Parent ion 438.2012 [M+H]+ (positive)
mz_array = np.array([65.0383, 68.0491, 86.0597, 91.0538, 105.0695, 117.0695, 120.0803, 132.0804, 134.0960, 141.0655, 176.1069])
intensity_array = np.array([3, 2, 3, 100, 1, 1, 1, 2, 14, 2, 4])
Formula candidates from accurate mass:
C24H30ClF2NO2 (+1.4 ppm), C12H34Cl2N9O2P (-2.5 ppm), C24H27N3O5 (-2.6 ppm); 78 CHNOPSFCl formulas within 5 ppm
Molecular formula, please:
C24H27N3O5
PRECURSOR_FORMULA:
C24H28N3O5+
Elucidated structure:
OC1CC(C(=O)NCC(=O)N2CCc3ccccc3C2)N(C(=O)OCc2ccccc2)C1
Instrument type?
Orbitrap ID-X
Collision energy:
NCE 60
